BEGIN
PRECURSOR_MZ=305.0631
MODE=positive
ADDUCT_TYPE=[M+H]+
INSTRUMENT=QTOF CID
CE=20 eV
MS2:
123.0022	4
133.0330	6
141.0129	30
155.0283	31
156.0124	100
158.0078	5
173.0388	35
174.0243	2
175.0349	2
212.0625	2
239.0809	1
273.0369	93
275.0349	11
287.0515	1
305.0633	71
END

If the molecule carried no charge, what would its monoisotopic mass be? 304.0551
Molecular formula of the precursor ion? C11H17N2O4S2+
Fragment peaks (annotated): 273.0369 C10H13N2O3S2+; 173.0388 C6H9N2O2S+; 156.0124 C6H6NO2S+; 155.0283 C6H7N2OS+; 141.0129 C5H5N2OS+
Identify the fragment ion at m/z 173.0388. C6H9N2O2S+
Which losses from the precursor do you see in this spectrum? CH4O (methanol) to 273.0369
Which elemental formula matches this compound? C11H16N2O4S2
Rings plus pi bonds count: 5
Predicted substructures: amide, methoxy, thiazole
Compound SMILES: COCc1nc(C(=O)NC2(C)CCS(=O)(=O)C2)cs1
